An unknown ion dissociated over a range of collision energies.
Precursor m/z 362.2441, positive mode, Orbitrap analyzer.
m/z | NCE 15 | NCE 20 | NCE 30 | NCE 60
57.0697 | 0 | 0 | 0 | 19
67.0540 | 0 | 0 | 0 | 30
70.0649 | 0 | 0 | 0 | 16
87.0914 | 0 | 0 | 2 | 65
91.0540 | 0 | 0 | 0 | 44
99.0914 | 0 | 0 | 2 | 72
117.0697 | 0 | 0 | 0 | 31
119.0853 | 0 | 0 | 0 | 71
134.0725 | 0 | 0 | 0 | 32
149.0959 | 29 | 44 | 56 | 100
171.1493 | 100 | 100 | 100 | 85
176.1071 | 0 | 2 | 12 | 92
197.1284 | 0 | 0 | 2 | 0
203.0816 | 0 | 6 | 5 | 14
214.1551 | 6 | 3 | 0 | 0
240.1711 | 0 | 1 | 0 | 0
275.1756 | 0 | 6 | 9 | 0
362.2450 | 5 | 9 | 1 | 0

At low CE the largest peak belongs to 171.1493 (C9H19N2O+); by high CE, 149.0959 (C10H13O+) is largest.
Anyone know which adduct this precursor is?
[M+H]+
What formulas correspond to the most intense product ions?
203.0816 C11H11N2O2+; 176.1071 C11H14NO+; 171.1493 C9H19N2O+; 149.0959 C10H13O+; 134.0725 C9H10O+; 119.0853 C9H11+; 117.0697 C9H9+; 99.0914 C5H11N2+
What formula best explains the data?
C20H31N3O3
Please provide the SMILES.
COc1ccc(C)cc1C(C)NC(=O)N1CCN(C2CCOCC2)CC1
